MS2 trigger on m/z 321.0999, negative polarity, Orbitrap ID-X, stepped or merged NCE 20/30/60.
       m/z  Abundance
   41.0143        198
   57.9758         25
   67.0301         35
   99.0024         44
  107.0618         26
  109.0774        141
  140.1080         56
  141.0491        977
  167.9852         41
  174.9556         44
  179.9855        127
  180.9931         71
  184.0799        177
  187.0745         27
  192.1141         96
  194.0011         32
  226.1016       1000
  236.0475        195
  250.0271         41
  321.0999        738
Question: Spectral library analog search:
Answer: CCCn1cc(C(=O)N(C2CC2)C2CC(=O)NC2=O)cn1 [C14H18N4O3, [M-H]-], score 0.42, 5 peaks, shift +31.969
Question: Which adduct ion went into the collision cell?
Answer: [M-H]-
Question: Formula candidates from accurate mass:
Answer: C12H17F3N4OS (-1.1 ppm), C9H15F5N4O3 (+2.3 ppm), C13H19FO8 (+2.4 ppm); 31 CHNOPSFCl formulas within 5 ppm
Question: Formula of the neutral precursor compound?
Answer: C12H17F3N4OS
Question: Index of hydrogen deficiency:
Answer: 5
Question: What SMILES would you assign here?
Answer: CCCNC(=O)C1CCCN(c2nc(C(F)(F)F)ns2)C1
